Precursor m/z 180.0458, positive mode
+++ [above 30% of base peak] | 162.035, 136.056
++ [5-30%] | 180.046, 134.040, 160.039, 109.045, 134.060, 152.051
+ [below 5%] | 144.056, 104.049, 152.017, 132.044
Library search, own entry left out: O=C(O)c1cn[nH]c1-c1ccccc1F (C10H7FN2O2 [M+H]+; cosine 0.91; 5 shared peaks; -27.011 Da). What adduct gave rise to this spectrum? [M+H]+. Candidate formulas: C9H6FNO2 (+1.5 ppm), C6H7F2NO3 (-4.9 ppm). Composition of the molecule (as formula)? C9H6FNO2. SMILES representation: O=C(O)c1c[nH]c2cccc(F)c12. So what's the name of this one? 4-FLUORO-1H-INDOLE-3-CARBOXYLIC ACID. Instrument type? Orbitrap ID-X. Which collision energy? NCE 30.
